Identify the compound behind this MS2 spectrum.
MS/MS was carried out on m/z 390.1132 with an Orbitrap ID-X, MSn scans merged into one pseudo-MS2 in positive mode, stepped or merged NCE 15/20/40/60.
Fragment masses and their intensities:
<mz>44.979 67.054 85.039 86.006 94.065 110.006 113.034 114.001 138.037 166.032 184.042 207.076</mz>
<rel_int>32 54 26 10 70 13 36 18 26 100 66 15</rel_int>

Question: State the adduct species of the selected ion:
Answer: [M+H]+
Question: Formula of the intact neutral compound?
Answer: C18H19N3O5S
Question: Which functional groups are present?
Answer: carboxylic acid, amide, lactam, phenol, primary amine, thioether, benzene ring
Question: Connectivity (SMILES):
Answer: CC=CC1=C(C(=O)O)N2C(=O)C(NC(=O)C(N)c3ccc(O)cc3)C2SC1
Question: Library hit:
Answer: Cefprozil
